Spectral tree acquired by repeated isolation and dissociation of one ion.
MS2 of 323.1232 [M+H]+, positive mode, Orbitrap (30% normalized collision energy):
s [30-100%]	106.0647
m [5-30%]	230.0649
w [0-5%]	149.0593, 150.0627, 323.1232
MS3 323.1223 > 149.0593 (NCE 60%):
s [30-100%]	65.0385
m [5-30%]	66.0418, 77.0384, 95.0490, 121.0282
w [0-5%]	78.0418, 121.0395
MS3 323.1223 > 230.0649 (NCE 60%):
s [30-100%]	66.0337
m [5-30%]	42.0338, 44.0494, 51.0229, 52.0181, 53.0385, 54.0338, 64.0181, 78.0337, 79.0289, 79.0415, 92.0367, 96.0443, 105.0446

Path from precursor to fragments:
C14H14F3N6+ -(C6H7N)-> C8H7F3N5+
FORMULA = C14H13F3N6
SMILES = CN(CCc1ccncc1)c1ccc2nnc(C(F)(F)F)n2n1
